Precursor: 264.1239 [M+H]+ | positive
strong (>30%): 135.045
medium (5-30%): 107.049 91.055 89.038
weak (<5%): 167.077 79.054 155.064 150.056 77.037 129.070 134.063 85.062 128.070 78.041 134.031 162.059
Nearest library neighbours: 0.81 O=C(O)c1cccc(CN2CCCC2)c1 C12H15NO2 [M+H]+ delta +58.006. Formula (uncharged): C14H17NO4. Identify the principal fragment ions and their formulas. 135.045 C8H7O2+; 107.049 C7H7O+; 91.055 C7H7+; 89.038 C7H5+. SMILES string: COC(C(=O)NCc1cccc(C(=O)O)c1)C1CC1. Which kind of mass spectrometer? Bruker timsTOF Pro 2. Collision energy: 40 eV. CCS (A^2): 161.2.
